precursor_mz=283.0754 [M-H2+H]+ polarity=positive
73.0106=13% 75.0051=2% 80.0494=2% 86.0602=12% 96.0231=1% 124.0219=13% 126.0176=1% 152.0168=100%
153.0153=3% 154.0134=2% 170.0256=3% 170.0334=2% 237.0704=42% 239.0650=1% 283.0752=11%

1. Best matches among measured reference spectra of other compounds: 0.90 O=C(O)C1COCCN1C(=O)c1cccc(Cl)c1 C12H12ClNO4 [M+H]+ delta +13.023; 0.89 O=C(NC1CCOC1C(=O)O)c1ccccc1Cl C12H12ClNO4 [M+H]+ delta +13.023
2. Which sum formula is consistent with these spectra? C12H16N2O4S
3. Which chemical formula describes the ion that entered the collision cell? C12H15N2O4S+
4. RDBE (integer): 6
5. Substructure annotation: carboxylic acid, amide, morpholine, thiazole
6. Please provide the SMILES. CC(C)c1nc(C(=O)N2CCOCC2C(=O)O)cs1
7. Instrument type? Bruker timsTOF Pro 2
8. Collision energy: 20/40/60 eV combined
9. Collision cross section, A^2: 159.7
